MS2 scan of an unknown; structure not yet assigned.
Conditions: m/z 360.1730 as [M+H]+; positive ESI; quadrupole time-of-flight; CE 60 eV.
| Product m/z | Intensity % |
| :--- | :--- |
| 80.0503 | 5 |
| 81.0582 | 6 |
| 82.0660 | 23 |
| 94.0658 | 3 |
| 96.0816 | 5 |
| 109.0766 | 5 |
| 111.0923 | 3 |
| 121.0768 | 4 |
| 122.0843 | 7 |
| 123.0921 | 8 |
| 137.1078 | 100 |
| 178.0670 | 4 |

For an [M+H]+ ion, the uncharged species has mass 360.1730 - 1.0073 = 359.1657 Da.
Considering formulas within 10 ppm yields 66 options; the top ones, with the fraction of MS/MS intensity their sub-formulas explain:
C11H21N9O5 -2.3 ppm, 100%
C19H22FN3O3 +3.4 ppm, 100%
C17H19F2N7 -3.6 ppm, 100%
C15H21N9S +4.6 ppm, 100%
Equal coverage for C19H22FN3O3 and C11H21N9O5 in the MS/MS; the formula we report is C19H22FN3O3 (+3.4 ppm, RDBE 10).
Peak-by-peak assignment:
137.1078 C8H13N2+, loss of C11H10FNO3
123.0921 C7H11N2+, loss of C12H12FNO3
122.0843 C7H10N2+, loss of C12H13FNO3
109.0766 C6H9N2+, loss of C13H14FNO3
96.0816 C6H10N+, loss of C13H13FN2O3
82.0660 C5H8N+, loss of C14H15FN2O3
81.0582 C5H7N+, loss of C14H16FN2O3
Matched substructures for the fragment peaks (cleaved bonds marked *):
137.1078 *C(C)c1c(C)nn(C)c1C
109.0766 *c1c(C)nn(C)c1C
Confirmed: Cc1nn(C)c(C)c1C(C)C(=O)N1CCc2c(F)ccc(C(=O)O)c2C1 (C19H22FN3O3).
Exact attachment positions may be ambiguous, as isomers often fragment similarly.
